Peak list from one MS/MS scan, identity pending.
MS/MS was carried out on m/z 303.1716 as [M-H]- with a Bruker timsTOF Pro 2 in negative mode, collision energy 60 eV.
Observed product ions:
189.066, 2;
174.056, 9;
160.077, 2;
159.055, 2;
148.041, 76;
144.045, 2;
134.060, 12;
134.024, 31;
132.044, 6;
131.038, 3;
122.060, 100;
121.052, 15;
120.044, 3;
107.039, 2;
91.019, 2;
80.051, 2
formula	C17H24N2O3
groups	amide, phenol, tertiary amine, benzene ring, morpholine
smiles	Cc1ccc(NC(=O)C2COCCN2C2CCCC2)cc1O
